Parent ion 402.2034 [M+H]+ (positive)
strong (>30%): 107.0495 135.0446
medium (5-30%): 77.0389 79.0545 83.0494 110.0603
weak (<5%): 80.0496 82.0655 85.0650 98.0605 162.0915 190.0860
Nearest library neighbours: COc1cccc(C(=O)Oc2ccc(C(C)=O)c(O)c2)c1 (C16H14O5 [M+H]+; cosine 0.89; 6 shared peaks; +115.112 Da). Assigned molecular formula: C21H27N3O5. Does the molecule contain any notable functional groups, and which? amide; phenol; methoxy; benzene ring; piperidine. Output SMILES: COC1(c2nc(C3CCOCC3)no2)CCN(C(=O)c2cc(C)ccc2O)CC1. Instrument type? Bruker timsTOF Pro 2. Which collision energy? 60 eV. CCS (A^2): 194.7.
